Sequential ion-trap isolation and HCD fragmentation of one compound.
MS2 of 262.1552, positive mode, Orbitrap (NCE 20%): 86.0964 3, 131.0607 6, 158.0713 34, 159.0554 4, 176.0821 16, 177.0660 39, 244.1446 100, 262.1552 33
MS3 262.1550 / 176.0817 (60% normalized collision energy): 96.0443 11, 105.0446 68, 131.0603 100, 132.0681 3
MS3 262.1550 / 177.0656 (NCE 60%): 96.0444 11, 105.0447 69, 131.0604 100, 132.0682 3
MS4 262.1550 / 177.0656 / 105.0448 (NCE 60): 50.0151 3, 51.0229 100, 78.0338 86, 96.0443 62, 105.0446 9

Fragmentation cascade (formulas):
C14H20N3O2+, minus C5H10O gives C9H10N3O+
adduct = [M+H]+
formula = C14H19N3O2
smiles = C(=O)(Cc1cn2ccccc2n1)NC(C)(C)C(C)O
